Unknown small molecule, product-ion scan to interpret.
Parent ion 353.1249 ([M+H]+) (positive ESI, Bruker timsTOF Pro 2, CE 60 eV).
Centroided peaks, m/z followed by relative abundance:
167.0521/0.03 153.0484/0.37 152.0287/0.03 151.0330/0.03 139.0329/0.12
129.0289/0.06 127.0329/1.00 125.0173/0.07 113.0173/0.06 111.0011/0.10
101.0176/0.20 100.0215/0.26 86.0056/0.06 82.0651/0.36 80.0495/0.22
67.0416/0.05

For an [M+H]+ ion, the uncharged species has mass 353.1249 - 1.0073 = 352.1176 Da.
Of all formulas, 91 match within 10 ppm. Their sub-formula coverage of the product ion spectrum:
C11H16N10O2S -0.6 ppm, 100%
C13H19F3N4O2S -1.3 ppm, 100%
C16H18F2N4OS +1.9 ppm, 100%
C10H20N6O6S +3.2 ppm, 100%
Fragment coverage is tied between C16H18F2N4OS and C11H16N10O2S; the assignment is C16H18F2N4OS (+1.9 ppm, RDBE 9).
Which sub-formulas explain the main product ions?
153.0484 C7H9N2S+, loss of C9H10F2N2O
139.0329 C6H7N2S+, loss of C10H12F2N2O
127.0329 C5H7N2S+, loss of C11H12F2N2O
125.0173 C5H5N2S+, loss of C11H14F2N2O
113.0173 C4H5N2S+, loss of C12H14F2N2O
111.0011 C4H3N2S+, loss of C12H16F2N2O
86.0056 C3H4NS+, loss of C13H15F2N3O
82.0651 C5H8N+, loss of C11H11F2N3OS
80.0495 C5H6N+, loss of C11H13F2N3OS
Likely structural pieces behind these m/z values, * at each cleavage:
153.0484 *CCN(CC*)c1nccs1
86.0056 *c1nccs1
Match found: C16H18F2N4OS / O=C(CCN1CCN(c2nccs2)CC1)Nc1ccc(F)c(F)c1
